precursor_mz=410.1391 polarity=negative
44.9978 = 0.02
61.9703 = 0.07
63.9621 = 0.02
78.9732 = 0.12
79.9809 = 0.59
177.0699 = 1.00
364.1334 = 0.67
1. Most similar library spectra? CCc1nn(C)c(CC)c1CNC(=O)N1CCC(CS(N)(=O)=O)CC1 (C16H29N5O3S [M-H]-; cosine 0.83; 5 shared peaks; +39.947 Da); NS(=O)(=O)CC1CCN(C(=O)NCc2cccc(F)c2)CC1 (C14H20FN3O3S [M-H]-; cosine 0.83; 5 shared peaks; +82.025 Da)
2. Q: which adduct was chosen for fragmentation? [M+HCOO]-
3. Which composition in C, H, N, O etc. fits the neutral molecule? C17H23N3O4S
4. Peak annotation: 364.1334 C17H22N3O4S-, 177.0699 C6H13N2O2S-, 79.9809 H2NO2S-, 78.9732 HNO2S-, 61.9703 NOS-
5. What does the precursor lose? CH2O2 (formic acid from the adduct) to 364.1334
6. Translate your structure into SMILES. Cc1oc2ccccc2c1CNC(=O)N1CCC(CS(N)(=O)=O)CC1
7. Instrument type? Orbitrap ID-X
8. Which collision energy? merged NCE 15/20/60
